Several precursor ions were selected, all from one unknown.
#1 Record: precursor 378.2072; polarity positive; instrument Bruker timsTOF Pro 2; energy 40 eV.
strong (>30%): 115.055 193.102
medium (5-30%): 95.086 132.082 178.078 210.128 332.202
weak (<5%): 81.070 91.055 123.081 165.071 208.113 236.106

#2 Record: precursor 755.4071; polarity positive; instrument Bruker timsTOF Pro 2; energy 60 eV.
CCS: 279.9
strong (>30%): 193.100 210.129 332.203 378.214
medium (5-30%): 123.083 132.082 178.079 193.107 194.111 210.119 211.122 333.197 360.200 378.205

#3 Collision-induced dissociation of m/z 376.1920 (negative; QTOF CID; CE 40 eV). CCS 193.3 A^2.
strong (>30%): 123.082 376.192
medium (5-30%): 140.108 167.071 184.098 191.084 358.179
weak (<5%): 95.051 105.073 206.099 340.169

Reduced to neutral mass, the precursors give 377.1999 from 378.2072 as [M+H]+; 377.1999 from 755.4071 as [2M+H]+; 377.1993 from 376.1920 as [M-H]-.
1. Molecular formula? C24H27NO3
2. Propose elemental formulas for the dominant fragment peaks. from the [M-H]- precursor, 358.179 C24H24NO2-, 184.098 C9H14NO3-, 167.071 C9H11O3-, 140.108 C8H14NO-, 123.082 C8H11O-
3. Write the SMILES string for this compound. O=C(CC1CCC(C(=O)O)CC1)N1Cc2ccccc2CC1c1ccccc1
